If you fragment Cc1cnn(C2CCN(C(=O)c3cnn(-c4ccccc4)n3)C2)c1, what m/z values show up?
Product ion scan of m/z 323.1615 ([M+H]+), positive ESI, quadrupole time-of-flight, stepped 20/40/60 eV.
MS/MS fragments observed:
89.0391 <6.2> 90.0358 <2.4>(C6H4N+) 116.0503 <8.1>(C8H6N+) 117.0456 <13.7>(C7H5N2+) 172.0517 <100.0>(C9H6N3O+) 241.1089 <42.8>(C13H13N4O+) 323.1616 <50.1>(C17H19N6O+)
Ion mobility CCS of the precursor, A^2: 179.7
